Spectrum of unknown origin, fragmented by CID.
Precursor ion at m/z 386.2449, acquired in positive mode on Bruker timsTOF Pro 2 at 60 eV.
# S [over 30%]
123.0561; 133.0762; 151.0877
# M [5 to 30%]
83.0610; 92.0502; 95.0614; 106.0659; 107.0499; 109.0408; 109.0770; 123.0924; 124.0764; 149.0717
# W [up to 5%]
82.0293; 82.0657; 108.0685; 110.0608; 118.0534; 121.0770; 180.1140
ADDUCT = [M+H]+
FORMULA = C22H31N3O3
GROUPS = amide, benzene ring, pyrazole
NAME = N-{[4-(4-ethoxyphenyl)oxan-4-yl]methyl}-1-methyl-3-(propan-2-yl)-1H-pyrazole-4-carboxamide
SMILES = CCOc1ccc(C2(CNC(=O)c3cn(C)nc3C(C)C)CCOCC2)cc1
